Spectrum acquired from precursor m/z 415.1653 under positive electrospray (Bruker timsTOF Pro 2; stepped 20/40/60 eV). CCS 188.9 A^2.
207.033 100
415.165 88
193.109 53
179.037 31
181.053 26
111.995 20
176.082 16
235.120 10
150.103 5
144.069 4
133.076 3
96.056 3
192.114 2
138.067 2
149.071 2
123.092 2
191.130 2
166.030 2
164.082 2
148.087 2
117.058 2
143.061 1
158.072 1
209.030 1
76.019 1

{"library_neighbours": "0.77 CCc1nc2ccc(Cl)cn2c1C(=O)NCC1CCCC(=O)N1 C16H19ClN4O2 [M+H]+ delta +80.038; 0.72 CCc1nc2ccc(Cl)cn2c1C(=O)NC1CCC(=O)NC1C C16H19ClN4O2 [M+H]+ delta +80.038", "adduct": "[M+H]+", "formula": "C20H23ClN6O2", "precursor_ion": "C20H24ClN6O2+", "smiles": "CCc1nc2ccc(Cl)cn2c1C(=O)N1CCCC(c2n[nH]cc2NC(C)=O)C1", "name": "N-[3-(1-{6-chloro-2-ethylimidazo[1,2-a]pyridine-3-carbonyl}piperidin-3-yl)-1H-pyrazol-4-yl]acetamide"}
